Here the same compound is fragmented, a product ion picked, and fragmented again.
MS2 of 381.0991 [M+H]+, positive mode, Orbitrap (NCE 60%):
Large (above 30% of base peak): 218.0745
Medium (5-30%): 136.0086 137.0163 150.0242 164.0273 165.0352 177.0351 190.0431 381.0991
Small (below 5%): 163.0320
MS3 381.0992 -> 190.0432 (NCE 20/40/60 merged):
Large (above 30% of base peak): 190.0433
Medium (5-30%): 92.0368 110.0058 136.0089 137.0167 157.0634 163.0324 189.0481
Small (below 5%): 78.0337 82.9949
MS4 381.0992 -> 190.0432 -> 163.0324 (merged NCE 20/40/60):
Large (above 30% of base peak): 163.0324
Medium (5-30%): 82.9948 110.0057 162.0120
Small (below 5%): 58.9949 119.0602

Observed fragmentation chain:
C17H16F3N4OS+ -(C8H8F3NO)-> C9H8N3S+ -(CHN)-> C8H7N2S+
{"formula": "C17H15F3N4OS", "smiles": "FC(F)(F)c1cccc(OCC2CCN(c3nc4cnccc4s3)C2)n1"}
